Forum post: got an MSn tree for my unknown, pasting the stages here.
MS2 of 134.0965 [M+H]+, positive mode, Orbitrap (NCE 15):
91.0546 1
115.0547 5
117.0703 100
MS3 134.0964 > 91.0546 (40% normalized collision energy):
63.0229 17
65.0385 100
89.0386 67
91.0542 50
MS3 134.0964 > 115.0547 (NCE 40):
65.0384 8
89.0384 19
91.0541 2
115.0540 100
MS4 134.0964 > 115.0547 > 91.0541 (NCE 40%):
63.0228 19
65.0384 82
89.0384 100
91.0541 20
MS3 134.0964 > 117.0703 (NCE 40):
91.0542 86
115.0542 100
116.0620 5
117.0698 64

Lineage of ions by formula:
C9H12N+ -(C2H5N)-> C7H7+
C9H12N+ -(H5N)-> C9H7+ -(C2)-> C7H7+
C9H12N+ -(H3N)-> C9H9+
What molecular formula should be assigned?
C9H11N
What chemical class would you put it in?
Organonitrogen compounds / Amines
What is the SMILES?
NC1CC1c1ccccc1
